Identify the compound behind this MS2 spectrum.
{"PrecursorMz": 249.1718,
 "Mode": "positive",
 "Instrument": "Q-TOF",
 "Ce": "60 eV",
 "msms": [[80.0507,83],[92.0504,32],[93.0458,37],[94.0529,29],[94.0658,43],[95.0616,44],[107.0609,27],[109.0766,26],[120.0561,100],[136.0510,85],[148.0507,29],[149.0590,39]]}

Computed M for [M+H]+: 249.1718 - 1.0073 = 248.1645
10 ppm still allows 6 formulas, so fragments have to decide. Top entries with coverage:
C10H21FN4O2 -1.3 ppm, 22%
C13H20N4O +3.3 ppm, 100%
C13H28S2 +5.2 ppm, 0%
C12H24O5 +8.7 ppm, 0%
Of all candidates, C13H20N4O explains the product ions best (+3.3 ppm, RDBE 6).
So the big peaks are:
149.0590 C7H7N3O+, loss of C6H14N
136.0510 C6H6N3O+, loss of C7H15N
120.0561 C6H6N3+, loss of C7H15NO
95.0616 C5H7N2+, loss of C8H14N2O
94.0658 C6H8N+, loss of C7H13N3O
94.0529 C5H6N2+, loss of C8H15N2O
93.0458 C5H5N2+, loss of C8H16N2O
92.0504 C6H6N+, loss of C7H15N3O
80.0507 C5H6N+, loss of C8H15N3O
Substructures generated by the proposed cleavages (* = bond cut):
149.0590 *C(=O)Nc1cn(*)nc1C1CC1
120.0561 *Nc1cn(*)nc1C1CC1
Spectrum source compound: Cn1cc(NC(=O)NC2CC2(C)C)c(C2CC2)n1, C13H20N4O.
